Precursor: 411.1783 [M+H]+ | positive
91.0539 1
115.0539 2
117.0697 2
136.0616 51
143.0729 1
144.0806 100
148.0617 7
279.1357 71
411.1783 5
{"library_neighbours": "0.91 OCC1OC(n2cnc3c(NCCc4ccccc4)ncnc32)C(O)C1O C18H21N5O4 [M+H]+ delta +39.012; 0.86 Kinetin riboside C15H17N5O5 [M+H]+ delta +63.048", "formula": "C20H22N6O4", "groups": "alcohol, benzene ring, indole, imidazole, pyrimidine", "smiles": "OCC1OC(n2cnc3c(NCCc4c[nH]c5ccccc45)ncnc32)C(O)C1O", "name": "A2AR-agonist-1", "instrument": "Orbitrap ID-X, MSn scans merged into one pseudo-MS2", "collision_energy": "NCE 20/30/40/60 merged"}
